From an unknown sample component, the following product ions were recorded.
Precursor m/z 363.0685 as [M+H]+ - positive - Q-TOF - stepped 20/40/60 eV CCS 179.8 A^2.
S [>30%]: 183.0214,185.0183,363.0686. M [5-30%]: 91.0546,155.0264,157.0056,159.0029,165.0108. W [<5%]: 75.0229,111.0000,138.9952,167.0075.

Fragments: 183.0214 C9H8ClO2+, 157.0056 C7H6ClO2+, 91.0546 C7H7+
Formula: C16H15ClN4O2S
Groups: thioether, benzene ring, pyrimidine, aryl chloride
Smiles: Cc1cc(C)n2nc(SCc3cc(Cl)c4c(c3)OCCO4)nc2n1
